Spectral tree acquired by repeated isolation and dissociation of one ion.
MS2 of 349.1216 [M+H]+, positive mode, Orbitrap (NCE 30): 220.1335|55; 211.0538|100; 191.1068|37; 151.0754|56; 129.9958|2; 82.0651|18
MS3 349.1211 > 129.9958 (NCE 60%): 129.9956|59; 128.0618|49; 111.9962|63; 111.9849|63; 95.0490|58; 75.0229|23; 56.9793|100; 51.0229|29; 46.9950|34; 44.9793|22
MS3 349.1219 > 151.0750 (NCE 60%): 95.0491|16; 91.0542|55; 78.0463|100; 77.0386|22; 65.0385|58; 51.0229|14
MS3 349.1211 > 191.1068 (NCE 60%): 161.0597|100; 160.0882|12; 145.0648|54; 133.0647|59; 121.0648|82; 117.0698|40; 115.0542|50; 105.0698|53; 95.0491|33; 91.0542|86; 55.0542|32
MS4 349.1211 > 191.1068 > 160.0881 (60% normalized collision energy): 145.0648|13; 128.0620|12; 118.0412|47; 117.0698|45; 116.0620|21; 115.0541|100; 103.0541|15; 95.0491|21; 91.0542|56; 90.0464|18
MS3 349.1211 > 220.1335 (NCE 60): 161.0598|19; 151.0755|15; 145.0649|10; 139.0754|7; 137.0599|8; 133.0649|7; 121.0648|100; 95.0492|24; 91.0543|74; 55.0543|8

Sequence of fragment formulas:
C17H21N2O4S+ -(C13H17NO2)-> C4H4NO2S+
C17H21N2O4S+ -(C8H10N2O2S)-> C9H11O2+
C17H21N2O4S+ -(C5H6N2O2S)-> C12H15O2+ -(CH3O)-> C11H12O+
C17H21N2O4S+ -(C4H3NO2S)-> C13H18NO2+
1. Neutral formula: C17H20N2O4S
2. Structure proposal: c1cc(C2CCCN2Cc2nc(C(=O)O)cs2)c(OC)cc1OC
3. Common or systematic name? 2-{[2-(2,4-dimethoxyphenyl)pyrrolidin-1-yl]methyl}-1,3-thiazole-4-carboxylic acid
